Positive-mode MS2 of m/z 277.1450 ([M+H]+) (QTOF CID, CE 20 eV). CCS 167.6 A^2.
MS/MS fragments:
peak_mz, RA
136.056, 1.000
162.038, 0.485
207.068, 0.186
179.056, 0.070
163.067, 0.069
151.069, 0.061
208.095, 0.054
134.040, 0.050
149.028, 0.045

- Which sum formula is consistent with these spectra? C14H17FN4O
- Record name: 1-(4-fluorophenyl)-N-(2-methylbutan-2-yl)-1H-1,2,3-triazole-4-carboxamide
- Best-matching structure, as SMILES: CCC(C)(C)NC(=O)c1cn(-c2ccc(F)cc2)nn1
